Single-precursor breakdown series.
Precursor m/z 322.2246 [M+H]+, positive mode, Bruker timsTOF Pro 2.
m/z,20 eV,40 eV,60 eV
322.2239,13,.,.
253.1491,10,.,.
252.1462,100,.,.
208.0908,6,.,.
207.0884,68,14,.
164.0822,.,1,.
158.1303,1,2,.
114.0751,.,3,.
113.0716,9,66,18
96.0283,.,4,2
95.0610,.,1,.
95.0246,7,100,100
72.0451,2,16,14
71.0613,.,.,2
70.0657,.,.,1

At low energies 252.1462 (C11H18N5O2+) dominates the spectrum; 95.0246 (C4H3N2O+) does so at high energies.
Fragmentation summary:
252.1462 C11H18N5O2+; 207.0884 C9H11N4O2+; 113.0716 C5H9N2O+; 95.0246 C4H3N2O+; 72.0451 C3H6NO+
Which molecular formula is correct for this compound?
C16H27N5O2
What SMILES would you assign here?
CCC(CC)n1nccc1C(=O)N1CCN(C(=O)N(C)C)CC1
